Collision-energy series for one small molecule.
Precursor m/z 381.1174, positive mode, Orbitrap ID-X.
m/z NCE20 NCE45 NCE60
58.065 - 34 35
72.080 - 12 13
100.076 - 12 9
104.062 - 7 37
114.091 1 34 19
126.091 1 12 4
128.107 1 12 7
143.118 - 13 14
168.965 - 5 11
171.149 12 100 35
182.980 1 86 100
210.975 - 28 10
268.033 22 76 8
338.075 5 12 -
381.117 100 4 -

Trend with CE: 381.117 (C18H26BrN2O2+) dominant early, 182.980 (C8H8Br+) dominant late.
Which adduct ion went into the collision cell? [M+H]+
Which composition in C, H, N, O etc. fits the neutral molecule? C18H25BrN2O2
Structure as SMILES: N1(C2CCOC2)CCCN(C(=O)CCc2ccccc2Br)CC1
